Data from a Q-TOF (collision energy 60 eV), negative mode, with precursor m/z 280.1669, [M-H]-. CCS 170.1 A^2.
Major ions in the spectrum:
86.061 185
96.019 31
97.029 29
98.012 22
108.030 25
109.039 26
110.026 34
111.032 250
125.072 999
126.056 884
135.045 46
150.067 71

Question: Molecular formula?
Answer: C14H23N3O3
Question: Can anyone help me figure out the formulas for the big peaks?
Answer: 150.067 C7H8N3O-, 135.045 C8H7O2-, 126.056 C6H8NO2-, 111.032 C5H5NO2-, 86.061 C4H8NO-
Question: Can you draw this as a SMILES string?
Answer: C1CCCC(O)(C(CC)C(=O)NCc2nc(C)no2)C1
